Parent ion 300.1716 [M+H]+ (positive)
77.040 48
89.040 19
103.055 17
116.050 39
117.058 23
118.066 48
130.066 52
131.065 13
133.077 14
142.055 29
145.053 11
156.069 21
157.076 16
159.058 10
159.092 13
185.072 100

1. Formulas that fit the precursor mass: C12H24F3N3S (+0.1 ppm), C17H21N3O2 (+3.2 ppm), C12H27FNO4P (-6.2 ppm), C12H21F4N3O (+7.5 ppm); 22 CHNOPSFCl formulas within 10 ppm
2. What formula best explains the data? C17H21N3O2
3. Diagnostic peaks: 77.040 = phenyl
4. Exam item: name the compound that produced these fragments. N-[1-(hydroxymethyl)cyclopentyl]-5-methyl-1-phenyl-1H-pyrazole-4-carboxamide
5. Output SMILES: C(=O)(NC1(CO)CCCC1)c1cnn(-c2ccccc2)c1C
6. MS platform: Bruker timsTOF Pro 2
7. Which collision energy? 60 eV
8. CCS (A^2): 176.3
